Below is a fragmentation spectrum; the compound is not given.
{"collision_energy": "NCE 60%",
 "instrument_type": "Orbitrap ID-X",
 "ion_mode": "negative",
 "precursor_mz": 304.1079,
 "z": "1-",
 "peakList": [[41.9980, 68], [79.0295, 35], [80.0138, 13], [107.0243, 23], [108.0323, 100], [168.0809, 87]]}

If [M-H]- is correct, the neutral compound is 304.1079 + 1.0073 = 305.1152 Da.
Candidates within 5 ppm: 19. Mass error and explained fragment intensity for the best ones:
C11H12FN9O +1.0 ppm, 100%
C10H19N5O4S -2.0 ppm, 100%
C18H15N3O2 -4.1 ppm, 100%
Rather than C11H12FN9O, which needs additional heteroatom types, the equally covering C18H15N3O2 is selected (-4.1 ppm, RDBE 13).
MS2 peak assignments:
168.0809 C12H10N-, loss of C6H4N2O2
108.0323 C5H4N2O-, loss of C13H10NO
107.0243 C5H3N2O-, loss of C13H11NO
79.0295 C4H3N2-, loss of C14H11NO2
41.9980 CNO-, loss of C17H14N2O; cyanate
Note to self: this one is O=C(NN=Cc1ccoc1)c1cc(C2CC2)nc2ccccc12, C18H15N3O2.
